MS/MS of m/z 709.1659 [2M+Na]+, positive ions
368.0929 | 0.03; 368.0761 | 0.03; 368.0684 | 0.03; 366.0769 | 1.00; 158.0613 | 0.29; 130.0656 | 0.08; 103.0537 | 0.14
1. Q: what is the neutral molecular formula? C18H17NO4S
2. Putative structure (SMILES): O=S(=O)(CCOc1ccccc1)Cc1coc(-c2ccccc2)n1
3. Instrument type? Bruker timsTOF Pro 2
4. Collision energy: 60 eV
5. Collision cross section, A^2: 248.9
